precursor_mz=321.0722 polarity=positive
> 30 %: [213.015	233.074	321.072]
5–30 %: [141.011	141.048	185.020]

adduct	[M+H]+
candidate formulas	C13H18FO4PS (+0.6 ppm), C15H16N2O2S2 (-1.2 ppm), C15H8N6O3 (-2.7 ppm); 45 CHNOPSFCl formulas within 5 ppm
formula	C15H16N2O2S2
groups	lactam; methoxy; thioether; benzene ring; thiazole
smiles	COc1ccccc1C1SC(C)C(=O)N1c1ncc(C)s1
instrument	Orbitrap ID-X
collision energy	NCE 20
